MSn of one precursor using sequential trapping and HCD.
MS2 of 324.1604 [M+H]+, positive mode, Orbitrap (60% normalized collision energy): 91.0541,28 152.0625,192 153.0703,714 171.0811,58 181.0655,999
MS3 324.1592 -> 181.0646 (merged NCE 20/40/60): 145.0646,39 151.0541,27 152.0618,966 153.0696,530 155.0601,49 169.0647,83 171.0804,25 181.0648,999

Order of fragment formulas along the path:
C20H22NO3+ -(C7H13NO2)-> C13H9O+
{"formula": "C20H21NO3", "name": "methyl 1-([1,1'-biphenyl]-4-ylcarbonyl)-3-piperidinecarboxylate", "smiles": "O=C(c1ccc(-c2ccccc2)cc1)N1CCCC(C(=O)OC)C1"}
